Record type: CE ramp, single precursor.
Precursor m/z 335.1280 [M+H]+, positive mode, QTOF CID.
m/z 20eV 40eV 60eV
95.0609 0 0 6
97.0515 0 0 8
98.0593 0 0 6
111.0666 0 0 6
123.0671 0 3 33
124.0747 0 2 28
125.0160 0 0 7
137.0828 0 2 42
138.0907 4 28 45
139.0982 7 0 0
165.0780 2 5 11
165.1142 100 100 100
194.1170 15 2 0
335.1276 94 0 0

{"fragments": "165.1142 C8H13N4+, 165.0780 C7H9N4O+, 137.0828 C6H9N4+, 123.0671 C5H7N4+", "formula": "C16H19ClN4O2", "smiles": "Cc1ccc(Cl)c(OC(C)C(=O)Nc2nnc3n2CCCC3)c1", "name": "2-(2-chloro-5-methylphenoxy)-N-{5H,6H,7H,8H-[1,2,4]triazolo[4,3-a]pyridin-3-yl}propanamide"}
